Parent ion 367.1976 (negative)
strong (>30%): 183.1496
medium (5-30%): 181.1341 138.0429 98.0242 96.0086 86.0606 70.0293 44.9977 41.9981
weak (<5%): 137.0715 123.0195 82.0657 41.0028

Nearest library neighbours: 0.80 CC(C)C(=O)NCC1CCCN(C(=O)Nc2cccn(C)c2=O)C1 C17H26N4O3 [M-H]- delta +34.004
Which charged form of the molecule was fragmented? [M+HCOO]-
Neutral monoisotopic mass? 322.2005
Empirical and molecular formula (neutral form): C16H26N4O3
Structural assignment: Cc1noc(C)c1NC(=O)N1CCCC(CNC(=O)C(C)C)C1
MS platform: Orbitrap ID-X
Energy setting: NCE 60
